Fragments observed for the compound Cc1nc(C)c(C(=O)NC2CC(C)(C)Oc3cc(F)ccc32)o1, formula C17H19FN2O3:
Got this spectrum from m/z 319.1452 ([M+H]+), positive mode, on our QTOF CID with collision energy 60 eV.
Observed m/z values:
strong (>30%): 98.0604 [C5H8NO+] 141.0661 [C6H9N2O2+]
medium (5-30%): 70.0658 [C4H8N+] 82.0295 109.0452 [C7H6F+] 124.0398 [C6H6NO2+] 125.0402 [C7H6FO+]
weak (<5%): 103.0551 151.0544 164.0632 [C10H9FO+] 179.0877 [C11H12FO+]
